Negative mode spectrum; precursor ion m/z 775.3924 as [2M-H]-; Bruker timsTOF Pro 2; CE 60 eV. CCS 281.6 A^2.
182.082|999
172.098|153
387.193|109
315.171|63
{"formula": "C21H28N2O5", "precursor_ion": "C42H55N4O10-", "fragments": "387.193 C21H27N2O5-, 182.082 C9H12NO3-, 172.098 C8H14NO3-", "smiles": "Cc1cccc(N2CC(C(=O)N(CCC(=O)O)C3CCOCC3)CC2=O)c1C", "name": "3-{1-[1-(2,3-dimethylphenyl)-5-oxopyrrolidin-3-yl]-N-(oxan-4-yl)formamido}propanoic acid"}
